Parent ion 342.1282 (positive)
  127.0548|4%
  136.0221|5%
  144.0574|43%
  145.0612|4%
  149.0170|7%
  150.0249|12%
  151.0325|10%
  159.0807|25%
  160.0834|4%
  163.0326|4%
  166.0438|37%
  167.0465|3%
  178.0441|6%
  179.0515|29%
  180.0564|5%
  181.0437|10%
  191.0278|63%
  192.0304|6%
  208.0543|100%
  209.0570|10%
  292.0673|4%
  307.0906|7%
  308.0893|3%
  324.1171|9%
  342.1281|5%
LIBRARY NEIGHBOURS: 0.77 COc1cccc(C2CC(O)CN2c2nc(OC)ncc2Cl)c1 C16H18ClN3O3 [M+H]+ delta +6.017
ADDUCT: [M+H]+
NEUTRAL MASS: 341.1198
FORMULA: C18H19N3O2S
FRAGMENTS: 208.0543 C9H10N3OS+; 191.0278 C9H7N2OS+; 166.0438 C7H8N3S+
SMILES: Cc1csc2ncnc(N3CC(O)CC3c3cccc(OC)c3)c12
INSTRUMENT: Bruker timsTOF Pro 2
COLLISION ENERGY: 40 eV
CCS: 180.0
